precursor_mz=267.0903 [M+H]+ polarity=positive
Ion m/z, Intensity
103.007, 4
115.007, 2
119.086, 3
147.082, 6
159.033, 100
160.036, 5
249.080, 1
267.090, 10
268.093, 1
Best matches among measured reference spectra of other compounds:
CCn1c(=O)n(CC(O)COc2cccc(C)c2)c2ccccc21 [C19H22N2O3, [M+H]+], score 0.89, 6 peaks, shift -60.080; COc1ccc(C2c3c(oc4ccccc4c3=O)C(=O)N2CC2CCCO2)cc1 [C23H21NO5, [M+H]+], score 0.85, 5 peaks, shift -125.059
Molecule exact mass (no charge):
266.0822
Formulas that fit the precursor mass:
C8H12F2N4O4 (+1.4 ppm), C13H15ClN2O2 (+3.1 ppm), C12H20Cl2O2 (-3.8 ppm), C19H10N2 (-5.2 ppm), C7H15F4N2O2P (+8.6 ppm); 27 CHNOPSFCl formulas within 10 ppm
State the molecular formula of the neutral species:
C13H15ClN2O2
Major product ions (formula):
159.033 C6H8ClN2O+, 147.082 C10H11O+, 103.007 C3H4ClN2+
Structural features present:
alcohol, benzene ring, pyrazole, aryl chloride
Canonical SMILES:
Cc1cccc(OCC(O)Cn2cc(Cl)cn2)c1
Instrument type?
Bruker timsTOF Pro 2
Energy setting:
20 eV
Collision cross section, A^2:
161.7
